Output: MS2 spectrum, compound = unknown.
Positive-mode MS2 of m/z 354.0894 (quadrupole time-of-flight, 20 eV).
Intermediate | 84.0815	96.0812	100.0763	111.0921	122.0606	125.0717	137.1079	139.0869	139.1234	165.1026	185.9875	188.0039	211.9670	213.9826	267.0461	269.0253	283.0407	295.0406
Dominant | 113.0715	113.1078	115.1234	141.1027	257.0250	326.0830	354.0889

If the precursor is [M+H]+, then M = 354.0894 - 1.0073 = 353.0821 Da.
The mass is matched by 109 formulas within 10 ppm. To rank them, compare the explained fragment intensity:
C15H17Cl2N5O +3.1 ppm, 97%
C14H17ClN5O2P +3.6 ppm, 97%
C9H14F2N7O4P +2.3 ppm, 94%
C12H20ClN3O5S +2.6 ppm, 87%
Candidate C15H17Cl2N5O preferred (+3.1 ppm, RDBE 9); candidates such as C14H17ClN5O2P achieve the same coverage only with more heteroatom kinds.
Assigned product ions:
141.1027 C7H13N2O+, loss of C8H5Cl2N3
115.1234 C6H15N2+, loss of C9H3Cl2N3O
113.1078 C6H13N2+, loss of C9H5Cl2N3O
113.0715 C5H9N2O+, loss of C10H9Cl2N3
84.0815 C5H10N+, loss of C10H8Cl2N4O
Give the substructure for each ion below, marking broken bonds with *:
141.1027 *C(=O)N1CCCN(C)CC1
115.1234 *N1CCCN(C)CC1
113.1078 *N1CCCN(C)CC1
Record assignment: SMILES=CN1CCCN(C(=O)c2cnnn2-c2c(Cl)cccc2Cl)CC1; formula=C15H17Cl2N5O
